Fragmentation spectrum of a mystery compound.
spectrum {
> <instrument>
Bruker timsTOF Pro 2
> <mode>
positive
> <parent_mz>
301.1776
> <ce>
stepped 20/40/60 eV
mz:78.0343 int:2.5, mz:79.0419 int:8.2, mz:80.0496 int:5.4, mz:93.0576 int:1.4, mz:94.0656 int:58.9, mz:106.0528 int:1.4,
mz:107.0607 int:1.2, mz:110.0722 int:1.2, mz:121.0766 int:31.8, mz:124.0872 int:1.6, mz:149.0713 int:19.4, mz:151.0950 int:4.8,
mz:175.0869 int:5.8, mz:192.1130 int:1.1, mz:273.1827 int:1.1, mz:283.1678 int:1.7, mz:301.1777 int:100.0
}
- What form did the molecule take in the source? [M+H]+
- What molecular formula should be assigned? C15H20N6O
- Tentative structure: C(=O)(c1ccnc(N(C)C)c1)N1CCn2c(CC)nnc2C1
